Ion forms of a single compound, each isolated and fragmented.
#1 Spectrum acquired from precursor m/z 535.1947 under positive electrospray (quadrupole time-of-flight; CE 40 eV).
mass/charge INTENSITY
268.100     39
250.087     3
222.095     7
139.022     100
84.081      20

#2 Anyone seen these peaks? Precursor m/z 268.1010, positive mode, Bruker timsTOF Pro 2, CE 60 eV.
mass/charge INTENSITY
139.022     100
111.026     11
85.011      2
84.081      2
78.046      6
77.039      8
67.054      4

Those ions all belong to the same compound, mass 267.0937 from 535.1947 as [2M+H]+; 267.0937 from 268.1010 as [M+H]+.
- What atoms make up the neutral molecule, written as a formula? C13H17NO3S
- Assign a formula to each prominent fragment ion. from the [2M+H]+ precursor, 268.100 C13H18NO3S+, 222.095 C12H16NOS+, 139.022 C7H7OS+, 84.081 C5H10N+
- Annotation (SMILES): C(=O)(O)C1CCCCN1C(=O)c1cc(C)c(C)s1
